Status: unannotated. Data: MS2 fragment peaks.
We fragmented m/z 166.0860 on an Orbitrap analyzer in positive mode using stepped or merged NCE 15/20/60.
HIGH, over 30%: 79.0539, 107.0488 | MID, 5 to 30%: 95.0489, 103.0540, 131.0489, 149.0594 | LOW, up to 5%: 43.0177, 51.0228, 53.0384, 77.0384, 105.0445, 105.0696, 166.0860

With [M+H]+ as the ion type, we get M = 166.0860 - 1.0073 = 165.0787.
There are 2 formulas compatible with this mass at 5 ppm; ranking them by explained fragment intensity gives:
C9H11NO2 -1.5 ppm, 95%
C4H12ClN5 +3.6 ppm, 0%
C9H11NO2 accounts for m/z 79.0539 as C6H7+, something the runner-up C4H12ClN5 cannot do.
Formula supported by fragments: C9H11NO2, -1.5 ppm, RDBE 5.
Annotated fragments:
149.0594 C9H9O2+, loss of ammonia (H3N)
131.0489 C9H7O+, loss of H5NO
103.0540 C8H7+, loss of CH5NO2
79.0539 C6H7+, loss of C3H5NO2
77.0384 C6H5+, loss of C3H7NO2; phenyl
Explained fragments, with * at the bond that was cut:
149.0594 *C(CC(=O)O)c1ccccc1
131.0489 *C(=O)CC(*)c1ccccc1
103.0540 *CC(*)c1ccccc1
79.0539 *c1ccccc1
The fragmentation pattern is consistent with NC(CC(=O)O)c1ccccc1, formula C9H11NO2.
Which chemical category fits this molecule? Carboxylic acids and derivatives
